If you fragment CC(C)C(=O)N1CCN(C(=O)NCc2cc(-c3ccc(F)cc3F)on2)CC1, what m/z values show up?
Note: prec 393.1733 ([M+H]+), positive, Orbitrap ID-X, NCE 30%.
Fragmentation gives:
<43.054, 29> <71.049, 29> <87.092, 1000> <113.071, 274> <157.133, 284> <201.123, 23> <212.052, 37> <237.047, 98>
